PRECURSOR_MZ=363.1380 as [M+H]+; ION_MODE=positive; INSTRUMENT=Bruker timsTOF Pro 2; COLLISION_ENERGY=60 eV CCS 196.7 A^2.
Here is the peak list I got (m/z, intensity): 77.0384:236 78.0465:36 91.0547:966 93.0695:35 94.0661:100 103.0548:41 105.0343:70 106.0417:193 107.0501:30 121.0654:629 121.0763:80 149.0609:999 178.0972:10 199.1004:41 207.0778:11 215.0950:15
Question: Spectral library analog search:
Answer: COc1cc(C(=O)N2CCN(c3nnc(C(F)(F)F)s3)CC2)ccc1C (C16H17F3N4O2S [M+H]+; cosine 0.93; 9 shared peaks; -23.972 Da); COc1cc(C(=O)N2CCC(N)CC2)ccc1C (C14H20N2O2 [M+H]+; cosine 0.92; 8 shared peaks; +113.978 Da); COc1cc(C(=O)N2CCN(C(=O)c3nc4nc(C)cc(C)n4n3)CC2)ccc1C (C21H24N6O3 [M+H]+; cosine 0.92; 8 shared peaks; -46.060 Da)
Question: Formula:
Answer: C18H22N2O4S
Question: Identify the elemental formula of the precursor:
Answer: C18H23N2O4S+
Question: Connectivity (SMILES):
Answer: CCS(=O)(=O)Nc1ccc(NC(=O)c2ccc(C)c(OC)c2)cc1C
